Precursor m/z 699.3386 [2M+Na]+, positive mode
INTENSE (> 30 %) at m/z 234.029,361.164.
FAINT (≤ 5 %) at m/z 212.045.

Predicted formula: C19H22N4O2
Precursor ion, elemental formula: C38H44N8NaO4+
MS2 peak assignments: 361.164 C19H22N4NaO2+; 234.029 C13H4N3O2+
What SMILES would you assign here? CC1CCCC(C)N(C(=O)c2c[nH]n3c2nc(=O)c2ccccc23)C1
Which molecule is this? 3-(2,6-dimethylazepane-1-carbonyl)-1H,5H-pyrazolo[1,5-a]quinazolin-5-one
Which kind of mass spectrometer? Bruker timsTOF Pro 2
Energy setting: 60 eV
CCS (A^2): 263.1
